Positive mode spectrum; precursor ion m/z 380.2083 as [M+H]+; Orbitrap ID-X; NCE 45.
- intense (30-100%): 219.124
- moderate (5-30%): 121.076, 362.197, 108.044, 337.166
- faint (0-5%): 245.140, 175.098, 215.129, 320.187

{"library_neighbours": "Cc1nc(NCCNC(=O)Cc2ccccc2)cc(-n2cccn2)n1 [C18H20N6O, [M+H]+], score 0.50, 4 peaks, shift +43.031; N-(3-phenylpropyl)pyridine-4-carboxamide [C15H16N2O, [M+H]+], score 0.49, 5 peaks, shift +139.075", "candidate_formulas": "C21H25N5O2 (+0.5 ppm), C18H34FNO2S2 (-1.3 ppm), C18H29ClF3N3 (+2.1 ppm), C19H30N3O3P (-3.8 ppm), C20H30ClN3O2 (-4.3 ppm); 23 CHNOPSFCl formulas within 5 ppm", "formula": "C21H25N5O2", "rdbe": "12", "smiles": "C1CN(C(=O)c2cc(N3CCCC3)ncn2)CCN1c1ccc(C(C)=O)cc1"}
